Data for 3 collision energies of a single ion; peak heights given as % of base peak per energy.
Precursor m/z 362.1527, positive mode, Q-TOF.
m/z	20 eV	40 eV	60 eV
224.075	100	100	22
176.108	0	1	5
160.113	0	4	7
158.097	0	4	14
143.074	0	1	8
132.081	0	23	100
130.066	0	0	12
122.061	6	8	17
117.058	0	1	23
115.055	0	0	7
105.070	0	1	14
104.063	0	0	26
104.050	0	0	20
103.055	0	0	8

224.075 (C11H14NO2S+) dominates at low energy and 132.081 (C9H10N+) at high energy.
Question: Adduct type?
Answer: [M+H]+
Question: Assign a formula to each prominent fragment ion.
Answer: 224.075 C11H14NO2S+; 158.097 C11H12N+; 132.081 C9H10N+; 130.066 C9H8N+; 122.061 C7H8NO+; 117.058 C8H7N+; 105.070 C8H9+; 104.063 C8H8+
Question: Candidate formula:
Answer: C18H23N3O3S
Question: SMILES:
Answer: Cc1cc(C)c(C(=O)NC(C)c2ccc(N3CCCS3(=O)=O)cc2)[nH]1
